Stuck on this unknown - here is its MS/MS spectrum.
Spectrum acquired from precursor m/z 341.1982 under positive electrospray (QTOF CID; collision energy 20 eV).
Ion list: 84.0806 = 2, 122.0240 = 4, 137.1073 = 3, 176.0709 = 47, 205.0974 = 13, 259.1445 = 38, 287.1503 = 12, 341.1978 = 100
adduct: [M+H]+
formula: C19H24N4O2
smiles: Cc1nccn1C1CCCN(C(=O)c2ccc(OCC3CC3)nc2)C1
